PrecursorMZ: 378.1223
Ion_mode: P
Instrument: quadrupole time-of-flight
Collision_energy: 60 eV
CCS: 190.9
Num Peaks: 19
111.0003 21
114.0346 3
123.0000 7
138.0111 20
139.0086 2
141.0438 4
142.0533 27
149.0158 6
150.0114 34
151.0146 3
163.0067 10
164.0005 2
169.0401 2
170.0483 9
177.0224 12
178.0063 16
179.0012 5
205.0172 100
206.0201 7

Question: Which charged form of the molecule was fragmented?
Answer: [M+H]+
Question: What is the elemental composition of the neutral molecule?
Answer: C18H20ClN3O4
Question: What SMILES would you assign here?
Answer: O=C(O)CCN(C(=O)c1cnn(-c2ccc(Cl)cc2)c1)C1CCOCC1
Question: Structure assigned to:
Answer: 3-{1-[1-(4-chlorophenyl)-1H-pyrazol-4-yl]-N-(oxan-4-yl)formamido}propanoic acid
